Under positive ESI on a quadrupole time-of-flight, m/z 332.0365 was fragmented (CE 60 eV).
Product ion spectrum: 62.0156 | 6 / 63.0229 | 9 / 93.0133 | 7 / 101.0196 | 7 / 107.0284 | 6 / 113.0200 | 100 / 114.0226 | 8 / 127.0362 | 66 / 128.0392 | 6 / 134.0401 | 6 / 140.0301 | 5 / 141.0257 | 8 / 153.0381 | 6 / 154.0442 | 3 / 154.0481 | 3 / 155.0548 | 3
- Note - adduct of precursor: [M+H-NH3]+
- Possible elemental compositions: C14H12F4N2O2S (+0.6 ppm), C21H13ClO3 (+1.3 ppm), C9H16ClF2N4O4P (-2.3 ppm), C9H17ClN2O10 (-4.0 ppm); 133 CHNOPSFCl formulas within 10 ppm
- Top-ranked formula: C14H12F4N2O2S
- Assign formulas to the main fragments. 140.0301 C7H4F2N+, 134.0401 C8H5FN+, 113.0200 C6H3F2+, 107.0284 C7H4F+, 93.0133 C6H2F+
- Candidate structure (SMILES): NC(CNS(=O)(=O)c1cccc(F)c1F)c1ccc(F)cc1F
- Which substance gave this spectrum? N-[2-amino-2-(2,4-difluorophenyl)ethyl]-2,3-difluorobenzene-1-sulfonamide
